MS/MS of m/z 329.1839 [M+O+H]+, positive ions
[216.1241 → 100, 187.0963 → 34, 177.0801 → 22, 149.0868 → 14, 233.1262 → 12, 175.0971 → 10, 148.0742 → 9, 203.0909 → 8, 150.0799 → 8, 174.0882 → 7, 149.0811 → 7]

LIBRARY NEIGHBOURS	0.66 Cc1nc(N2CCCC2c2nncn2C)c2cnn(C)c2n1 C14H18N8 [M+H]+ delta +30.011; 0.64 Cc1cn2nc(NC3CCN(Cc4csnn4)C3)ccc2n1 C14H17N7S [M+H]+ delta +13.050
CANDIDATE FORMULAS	C12H29N2O5P (+1.0 ppm), C15H20N8 (+2.0 ppm), C11H25FN4O5 (+2.6 ppm), C14H25ClN6 (-3.9 ppm), C16H28ClF3 (-4.7 ppm); 23 CHNOPSFCl formulas within 10 ppm
FORMULA	C15H20N8
PRECURSOR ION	C15H21N8O+
FRAGMENTS	216.1241 C11H14N5+, 187.0963 C10H11N4+, 175.0971 C9H11N4+, 149.0811 C7H9N4+
GROUPS	tertiary amine; pyrrolidine; imidazole
SMILES	Cc1cn2nc(NC3CCN(Cc4cnnn4C)C3)ccc2n1
INSTRUMENT	Bruker timsTOF Pro 2
COLLISION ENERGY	40 eV
CCS	186.1
